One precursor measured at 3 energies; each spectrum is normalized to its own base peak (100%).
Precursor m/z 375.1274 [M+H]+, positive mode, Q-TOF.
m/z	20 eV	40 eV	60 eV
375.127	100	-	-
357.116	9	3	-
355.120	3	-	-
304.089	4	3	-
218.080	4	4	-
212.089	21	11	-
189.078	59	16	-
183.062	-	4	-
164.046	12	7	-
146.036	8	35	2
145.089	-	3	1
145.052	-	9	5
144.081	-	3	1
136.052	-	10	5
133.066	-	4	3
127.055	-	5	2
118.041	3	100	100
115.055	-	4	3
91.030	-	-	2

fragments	212.089 C11H12F2NO+
formula	C18H16F2N4O3
smiles	O=C(c1ccc2nc[nH]c2n1)N1CCOC(c2ccc(OC(F)F)cc2)C1
